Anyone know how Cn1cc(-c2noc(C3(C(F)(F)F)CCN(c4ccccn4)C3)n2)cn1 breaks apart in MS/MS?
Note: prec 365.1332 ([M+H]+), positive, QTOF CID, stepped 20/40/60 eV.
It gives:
78.0341 249
109.0267 255
137.0217 514
175.0674 213
195.0734 378
215.0797 658
243.0745 999
365.1342 917
Ion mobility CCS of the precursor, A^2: 183.0
